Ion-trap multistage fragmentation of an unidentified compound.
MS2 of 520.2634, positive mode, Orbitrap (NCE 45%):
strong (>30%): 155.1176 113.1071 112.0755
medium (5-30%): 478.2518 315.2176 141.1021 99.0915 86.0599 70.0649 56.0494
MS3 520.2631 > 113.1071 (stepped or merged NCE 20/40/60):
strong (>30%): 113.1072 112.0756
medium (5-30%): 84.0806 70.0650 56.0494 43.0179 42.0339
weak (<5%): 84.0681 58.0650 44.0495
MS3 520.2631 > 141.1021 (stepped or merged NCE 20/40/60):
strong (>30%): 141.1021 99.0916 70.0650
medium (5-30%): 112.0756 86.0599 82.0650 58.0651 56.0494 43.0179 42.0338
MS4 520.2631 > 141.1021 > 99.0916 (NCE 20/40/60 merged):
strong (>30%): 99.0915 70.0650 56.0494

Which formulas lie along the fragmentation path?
C25H33F3N7O2+ -(C19H20F3N5O2)-> C6H13N2+
C25H33F3N7O2+ -(C18H20F3N5O)-> C7H13N2O+ -(C2H2O)-> C5H11N2+
ADDUCT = [M+H]+
FORMULA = C25H32F3N7O2
SMILES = CC(=O)N1CCN(CCOc2ccc(C3CCN(C4=Nn5c(nnc5C(F)(F)F)CC4)CC3)cc2)CC1
